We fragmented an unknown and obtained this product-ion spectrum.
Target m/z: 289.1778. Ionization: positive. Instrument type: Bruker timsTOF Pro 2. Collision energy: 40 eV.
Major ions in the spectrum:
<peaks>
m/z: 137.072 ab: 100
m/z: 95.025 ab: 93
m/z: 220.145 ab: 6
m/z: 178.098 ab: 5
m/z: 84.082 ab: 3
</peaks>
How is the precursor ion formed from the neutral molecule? [M+H]+. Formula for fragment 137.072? C7H9N2O+. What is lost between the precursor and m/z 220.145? C2H3N3. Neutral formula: C14H20N6O. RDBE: 8. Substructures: amide, piperidine, pyrazole. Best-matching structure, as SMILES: CC(C)n1ccc(C(=O)N2CCCC(n3cncn3)C2)n1.
